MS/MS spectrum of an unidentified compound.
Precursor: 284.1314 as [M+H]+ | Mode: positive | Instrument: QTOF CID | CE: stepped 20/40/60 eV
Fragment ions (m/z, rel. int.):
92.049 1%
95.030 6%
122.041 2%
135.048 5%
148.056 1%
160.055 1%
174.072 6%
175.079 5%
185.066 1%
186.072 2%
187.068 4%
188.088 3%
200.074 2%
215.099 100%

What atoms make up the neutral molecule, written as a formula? C15H14FN5. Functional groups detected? benzene ring, pyrazole, aryl fluoride. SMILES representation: c1cc(F)ccc1-n1nc(Cn2ccnn2)c2c1CCC2.
